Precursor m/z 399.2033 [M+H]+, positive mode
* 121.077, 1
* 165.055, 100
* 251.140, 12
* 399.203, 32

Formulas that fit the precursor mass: C21H26N4O4 (+1.6 ppm), C9H26F4N10OS (+3.1 ppm), C12H25F3N10S (+6.0 ppm), C21H27ClN6 (-6.4 ppm); 89 CHNOPSFCl formulas within 10 ppm
What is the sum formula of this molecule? C21H26N4O4
Give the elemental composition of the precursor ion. C21H27N4O4+
Which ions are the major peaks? 251.140 C13H19N2O3+, 165.055 C9H9O3+
What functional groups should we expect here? amide, methoxy, benzene ring, piperazine, pyrazole
What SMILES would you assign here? COc1ccc(C(=O)N2CCN(C(=O)C3CCc4[nH]ncc4C3)CC2)cc1OC
Which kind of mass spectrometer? Bruker timsTOF Pro 2
Which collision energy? 20 eV
CCS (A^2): 185.7
